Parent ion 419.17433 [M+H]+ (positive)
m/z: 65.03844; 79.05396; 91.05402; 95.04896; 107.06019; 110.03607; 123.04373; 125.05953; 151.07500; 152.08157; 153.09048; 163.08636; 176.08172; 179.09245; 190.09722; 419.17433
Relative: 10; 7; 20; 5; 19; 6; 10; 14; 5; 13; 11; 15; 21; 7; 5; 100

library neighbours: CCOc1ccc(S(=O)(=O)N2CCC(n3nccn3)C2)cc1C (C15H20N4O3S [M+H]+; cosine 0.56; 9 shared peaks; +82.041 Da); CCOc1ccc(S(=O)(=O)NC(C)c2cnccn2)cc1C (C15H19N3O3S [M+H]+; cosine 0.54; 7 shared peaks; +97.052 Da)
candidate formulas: C20H26N4O4S (-1.0 ppm), C12H25ClF6N6O (-2.9 ppm), C11H25F2N8O5P (+4.1 ppm); 83 CHNOPSFCl formulas within 5 ppm
formula: C20H26N4O4S
fragments: 176.08172 C9H10N3O+, 163.08636 C9H11N2O+, 152.08157 C7H10N3O+, 107.06019 C6H7N2+, 91.05402 C7H7+
smiles: CCOc1ccc(S(=O)(=O)N2CC3CN(c4nccc(OC)n4)CC3C2)cc1C
name: 2-[5-(4-ethoxy-3-methylbenzenesulfonyl)-octahydropyrrolo[3,4-c]pyrrol-2-yl]-4-methoxypyrimidine
instrument: Orbitrap ID-X, MSn scans merged into one pseudo-MS2
collision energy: stepped or merged NCE 20/40/45/60
